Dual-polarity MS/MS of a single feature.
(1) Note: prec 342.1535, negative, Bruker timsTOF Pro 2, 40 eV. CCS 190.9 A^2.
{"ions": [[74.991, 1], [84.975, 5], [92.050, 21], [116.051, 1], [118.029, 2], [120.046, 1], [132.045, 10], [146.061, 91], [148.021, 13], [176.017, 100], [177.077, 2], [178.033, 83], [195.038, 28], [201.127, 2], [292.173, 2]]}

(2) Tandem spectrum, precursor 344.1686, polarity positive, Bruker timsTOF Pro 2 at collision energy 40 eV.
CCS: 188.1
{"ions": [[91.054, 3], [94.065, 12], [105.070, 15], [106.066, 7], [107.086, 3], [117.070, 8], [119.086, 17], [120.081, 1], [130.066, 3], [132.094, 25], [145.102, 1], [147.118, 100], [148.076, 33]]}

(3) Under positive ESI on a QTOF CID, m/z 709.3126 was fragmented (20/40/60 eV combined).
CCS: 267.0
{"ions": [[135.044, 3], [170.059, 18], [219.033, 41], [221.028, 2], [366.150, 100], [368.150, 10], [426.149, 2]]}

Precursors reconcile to 343.1608 from 342.1535 as [M-H]-, 343.1613 from 344.1686 as [M+H]+, 343.1617 from 709.3126 as [2M+Na]+.
{"formula": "C20H25NO2S", "fragments": "from the [M+H]+ precursor, 148.076 C9H10NO+; 147.118 C11H15+; 132.094 C10H12+; 119.086 C9H11+; 94.065 C6H8N+", "smiles": "CC(C)(C)c1ccc(CS(=O)CCC(=O)Nc2ccccc2)cc1"}
